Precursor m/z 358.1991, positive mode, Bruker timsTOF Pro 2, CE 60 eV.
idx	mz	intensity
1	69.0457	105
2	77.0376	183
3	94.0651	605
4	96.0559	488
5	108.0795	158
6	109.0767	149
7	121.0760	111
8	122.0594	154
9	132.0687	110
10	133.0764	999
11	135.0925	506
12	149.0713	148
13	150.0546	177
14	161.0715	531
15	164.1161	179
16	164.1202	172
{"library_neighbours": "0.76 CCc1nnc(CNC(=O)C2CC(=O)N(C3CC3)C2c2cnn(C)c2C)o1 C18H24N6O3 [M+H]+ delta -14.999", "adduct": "[M+H]+", "formula": "C17H23N7O2", "smiles": "Cc1c(C2C(C(=O)NCc3ncn(C)n3)CC(=O)N2C2CC2)cnn1C"}
